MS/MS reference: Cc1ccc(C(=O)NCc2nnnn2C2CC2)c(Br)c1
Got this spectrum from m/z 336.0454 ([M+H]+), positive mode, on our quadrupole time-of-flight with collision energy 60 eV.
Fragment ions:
89.0386 | 43
90.0464 | 100
168.9653 | 50
196.9600 | 21
